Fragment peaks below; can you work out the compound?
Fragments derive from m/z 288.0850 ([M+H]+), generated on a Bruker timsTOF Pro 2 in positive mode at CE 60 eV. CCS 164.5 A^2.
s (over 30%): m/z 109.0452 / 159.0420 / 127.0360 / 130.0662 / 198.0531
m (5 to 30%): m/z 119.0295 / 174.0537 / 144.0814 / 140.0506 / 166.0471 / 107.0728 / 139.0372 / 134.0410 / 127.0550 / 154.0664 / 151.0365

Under [M+H]+, neutral M equals 288.0850 - 1.0073 = 287.0777 Da.
Taking C13H12F3NO3 from the 41 candidates at 10 ppm (+2.8 ppm error, RDBE 7).
Proposed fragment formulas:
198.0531 C10H7F3N+, loss of C3H6O3
174.0537 C8H7F3N+, loss of C5H6O3
159.0420 C8H6F3+, loss of C5H7NO3
119.0295 C8H4F+, loss of C5H9F2NO3
107.0728 C7H9N+, loss of C6H4F3O3
Annotation: Cc1c(NC(=O)C2CC2C(=O)O)cccc1C(F)(F)F, C13H12F3NO3
